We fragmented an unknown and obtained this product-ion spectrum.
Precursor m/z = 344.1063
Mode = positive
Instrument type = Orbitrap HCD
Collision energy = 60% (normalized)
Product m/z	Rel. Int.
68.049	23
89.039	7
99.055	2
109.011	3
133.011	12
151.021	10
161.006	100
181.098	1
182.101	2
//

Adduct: [M+H]+
Formula: C17H17N3O3S
Groups: amide; alcohol; benzene ring; pyrrolidine; thiophene
Smiles: CCc1nnc(C2CC(O)CN2C(=O)c2csc3ccccc23)o1
